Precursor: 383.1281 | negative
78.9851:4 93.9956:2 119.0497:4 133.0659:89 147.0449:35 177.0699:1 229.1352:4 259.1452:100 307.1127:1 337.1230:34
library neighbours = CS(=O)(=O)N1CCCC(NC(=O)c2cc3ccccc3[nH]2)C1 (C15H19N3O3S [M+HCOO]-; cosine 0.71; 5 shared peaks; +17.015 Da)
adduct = [M+HCOO]-
formula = C16H22N2O4S
neutral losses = CH2O2 (formic acid from the adduct) to 337.1230
smiles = CS(=O)(=O)N1CCC(NC(=O)C2COc3ccccc3C2)CC1
instrument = Bruker timsTOF Pro 2
collision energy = 40 eV
ccs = 188.7
